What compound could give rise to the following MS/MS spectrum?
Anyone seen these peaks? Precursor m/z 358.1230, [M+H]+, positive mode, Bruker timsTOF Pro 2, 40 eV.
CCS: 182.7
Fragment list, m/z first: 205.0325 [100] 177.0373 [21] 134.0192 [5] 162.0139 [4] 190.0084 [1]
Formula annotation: C18H19N3O3S. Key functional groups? amide; methoxy; benzene ring; piperidine; thiophene. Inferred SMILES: c1cc2sc(C(=O)N3CCCCC3c3ncon3)c(C)c2cc1OC. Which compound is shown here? 1-(5-methoxy-3-methyl-1-benzothiophene-2-carbonyl)-2-(1,2,4-oxadiazol-3-yl)piperidine.
